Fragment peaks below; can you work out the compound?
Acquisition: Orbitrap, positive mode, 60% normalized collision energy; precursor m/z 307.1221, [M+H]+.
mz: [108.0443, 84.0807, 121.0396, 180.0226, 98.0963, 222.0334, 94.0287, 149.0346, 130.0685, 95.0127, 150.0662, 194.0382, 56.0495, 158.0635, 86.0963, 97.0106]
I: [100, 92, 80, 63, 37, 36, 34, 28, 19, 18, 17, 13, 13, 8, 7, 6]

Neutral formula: C14H18N4O2S
Any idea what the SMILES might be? Cn1c(SCC(=O)N2CCCCC2)nnc1-c1ccco1
